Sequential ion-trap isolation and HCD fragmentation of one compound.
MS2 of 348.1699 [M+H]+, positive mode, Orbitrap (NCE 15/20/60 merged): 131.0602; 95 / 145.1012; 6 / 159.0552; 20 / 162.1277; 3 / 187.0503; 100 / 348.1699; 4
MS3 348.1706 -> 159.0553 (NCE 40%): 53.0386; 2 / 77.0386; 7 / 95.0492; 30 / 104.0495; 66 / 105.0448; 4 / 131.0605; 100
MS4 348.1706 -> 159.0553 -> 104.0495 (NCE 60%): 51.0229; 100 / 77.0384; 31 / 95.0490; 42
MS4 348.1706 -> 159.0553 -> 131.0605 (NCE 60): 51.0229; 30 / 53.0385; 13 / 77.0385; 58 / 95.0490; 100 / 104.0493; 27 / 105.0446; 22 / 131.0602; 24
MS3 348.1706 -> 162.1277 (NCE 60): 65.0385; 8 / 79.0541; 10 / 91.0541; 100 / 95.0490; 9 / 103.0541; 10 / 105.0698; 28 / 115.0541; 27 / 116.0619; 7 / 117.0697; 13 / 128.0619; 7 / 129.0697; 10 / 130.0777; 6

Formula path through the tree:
C21H22N3O2+ -(C12H15NO)-> C9H7N2O+ -(C2HNO)-> C7H6N+
C21H22N3O2+ -(C12H15NO)-> C9H7N2O+ -(CO)-> C8H7N2+
C21H22N3O2+ -(C10H6N2O2)-> C11H16N+
- Identify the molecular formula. C21H21N3O2
- Elucidated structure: CC1(C)CN(C(=O)Cn2c(=O)cnc3ccccc32)C1c1ccccc1
